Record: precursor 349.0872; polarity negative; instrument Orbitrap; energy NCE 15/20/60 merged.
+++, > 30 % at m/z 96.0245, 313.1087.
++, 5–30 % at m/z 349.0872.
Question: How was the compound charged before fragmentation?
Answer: [M+Cl]-
Question: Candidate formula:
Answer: C16H15FN4O2
Question: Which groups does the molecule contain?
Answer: amide; lactam; pyridine; aryl fluoride
Question: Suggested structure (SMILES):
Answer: O=C(NCc1cncc(N2CCCC2=O)c1)c1cncc(F)c1
